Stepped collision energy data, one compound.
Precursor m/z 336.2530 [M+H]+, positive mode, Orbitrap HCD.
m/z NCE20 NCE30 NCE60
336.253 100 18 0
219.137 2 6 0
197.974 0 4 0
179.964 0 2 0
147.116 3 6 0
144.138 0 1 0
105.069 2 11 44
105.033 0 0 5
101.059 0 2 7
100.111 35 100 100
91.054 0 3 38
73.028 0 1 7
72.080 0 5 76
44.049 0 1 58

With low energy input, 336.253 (C20H34NO3+) is the prominent product ion; with high energy input, 100.111 (C6H14N+) is.
- Assign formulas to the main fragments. 100.111 C6H14N+, 72.080 C4H10N+, 44.049 C2H6N+
- Molecular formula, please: C20H33NO3
- What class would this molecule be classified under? Benzene and substituted derivatives / Phenylpropanes
- Give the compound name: Oxeladin
- Deduced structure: CCN(CC)CCOCCOC(=O)C(CC)(CC)c1ccccc1
